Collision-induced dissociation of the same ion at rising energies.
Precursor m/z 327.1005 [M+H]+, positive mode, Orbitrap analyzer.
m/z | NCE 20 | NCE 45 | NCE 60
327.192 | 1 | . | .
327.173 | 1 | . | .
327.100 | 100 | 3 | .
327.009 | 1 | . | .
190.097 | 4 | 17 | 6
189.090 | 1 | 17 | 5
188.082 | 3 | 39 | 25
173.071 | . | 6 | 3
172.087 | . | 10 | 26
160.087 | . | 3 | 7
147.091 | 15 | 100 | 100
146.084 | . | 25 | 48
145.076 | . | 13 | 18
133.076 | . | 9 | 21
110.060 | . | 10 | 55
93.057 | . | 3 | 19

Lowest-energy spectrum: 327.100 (C17H16ClN4O+) on top. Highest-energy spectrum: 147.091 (C9H11N2+) on top.
FRAGMENTS: 190.097 C10H12N3O+, 188.082 C10H10N3O+, 172.087 C10H10N3+, 147.091 C9H11N2+, 146.084 C9H10N2+, 145.076 C9H9N2+, 133.076 C8H9N2+
FORMULA: C17H15ClN4O
SMILES: N(=Cc1cccc(Cl)c1)NC(=O)c1c(C)nc2ccc(C)cn12
